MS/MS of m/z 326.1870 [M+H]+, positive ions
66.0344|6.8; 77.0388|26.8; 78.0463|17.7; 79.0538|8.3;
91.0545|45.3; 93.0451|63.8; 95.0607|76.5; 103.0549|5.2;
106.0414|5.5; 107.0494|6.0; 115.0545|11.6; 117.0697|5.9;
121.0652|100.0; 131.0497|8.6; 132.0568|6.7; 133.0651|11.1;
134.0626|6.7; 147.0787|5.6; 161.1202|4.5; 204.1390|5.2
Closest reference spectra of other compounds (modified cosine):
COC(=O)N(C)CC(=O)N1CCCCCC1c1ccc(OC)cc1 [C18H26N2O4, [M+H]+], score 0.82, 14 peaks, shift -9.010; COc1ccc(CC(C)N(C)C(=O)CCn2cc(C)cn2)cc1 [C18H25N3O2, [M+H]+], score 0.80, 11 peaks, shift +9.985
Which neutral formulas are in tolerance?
C12H23N9S (0.0 ppm), C19H23N3O2 (+2.1 ppm), C17H28NO3P (-2.9 ppm), C14H23F4N3O (+6.1 ppm), C12H28N3O5P (+9.4 ppm); 27 CHNOPSFCl formulas within 10 ppm
What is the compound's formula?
C19H23N3O2
Which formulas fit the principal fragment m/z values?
121.0652 C8H9O+; 95.0607 C5H7N2+; 93.0451 C5H5N2+
Elucidated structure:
COc1ccc(C2CCCCCN2C(=O)c2ccnc(C)n2)cc1
Which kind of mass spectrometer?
Bruker timsTOF Pro 2
Energy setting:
60 eV
Collision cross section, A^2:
172.7
